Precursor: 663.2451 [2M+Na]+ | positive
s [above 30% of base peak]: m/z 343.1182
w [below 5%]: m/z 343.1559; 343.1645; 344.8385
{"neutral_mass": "320.1285", "formula": "C15H17FN4O3", "fragments": "343.1182 C15H17FN4NaO3+", "rdbe": "9", "instrument": "Bruker timsTOF Pro 2", "collision_energy": "20 eV", "ccs": "244.7"}
